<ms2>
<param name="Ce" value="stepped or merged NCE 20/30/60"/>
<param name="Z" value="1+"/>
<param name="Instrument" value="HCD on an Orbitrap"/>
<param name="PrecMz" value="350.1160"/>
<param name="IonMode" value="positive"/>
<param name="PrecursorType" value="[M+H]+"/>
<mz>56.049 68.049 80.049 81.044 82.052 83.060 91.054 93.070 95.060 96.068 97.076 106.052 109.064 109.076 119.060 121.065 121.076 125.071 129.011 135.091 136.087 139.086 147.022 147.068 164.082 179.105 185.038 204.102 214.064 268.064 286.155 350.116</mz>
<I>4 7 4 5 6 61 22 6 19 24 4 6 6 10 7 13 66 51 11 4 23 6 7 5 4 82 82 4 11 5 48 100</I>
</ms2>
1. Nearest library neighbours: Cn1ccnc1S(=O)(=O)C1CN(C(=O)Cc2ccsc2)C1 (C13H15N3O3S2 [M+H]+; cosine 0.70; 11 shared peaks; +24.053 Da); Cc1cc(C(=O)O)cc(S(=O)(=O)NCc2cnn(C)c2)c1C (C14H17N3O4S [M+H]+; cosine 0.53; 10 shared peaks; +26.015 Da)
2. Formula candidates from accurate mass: C9H13F6N7O (+0.4 ppm), C13H23ClF3NO2S (-0.8 ppm), C19H16ClN5 (-2.0 ppm), C16H19N3O4S (-2.6 ppm), C10H18F3N3O7 (-2.8 ppm); 43 CHNOPSFCl formulas within 5 ppm
3. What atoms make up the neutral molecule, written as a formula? C16H19N3O4S
4. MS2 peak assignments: 185.038 C7H9N2O2S+, 91.054 C7H7+, 83.060 C4H7N2+
5. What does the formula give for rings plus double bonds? 9
6. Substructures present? amide; sulfone; benzene ring; imidazole
7. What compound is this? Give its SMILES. Cc1ccccc1OCC(=O)N1CC(S(=O)(=O)c2nccn2C)C1
